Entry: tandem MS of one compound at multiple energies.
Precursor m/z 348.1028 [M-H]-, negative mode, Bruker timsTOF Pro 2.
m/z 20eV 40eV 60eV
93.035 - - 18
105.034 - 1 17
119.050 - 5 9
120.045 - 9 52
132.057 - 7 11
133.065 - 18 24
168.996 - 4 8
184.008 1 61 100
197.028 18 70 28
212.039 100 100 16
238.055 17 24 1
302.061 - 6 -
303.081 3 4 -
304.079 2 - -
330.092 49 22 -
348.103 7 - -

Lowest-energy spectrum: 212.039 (C9H10NO3S-) on top. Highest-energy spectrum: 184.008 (C7H6NO3S-) on top.
Predicted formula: C16H19N3O4S
Molecular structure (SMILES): c1ccnn1C1C(O)CC1NS(=O)(=O)c1ccc2c(c1)CCCO2
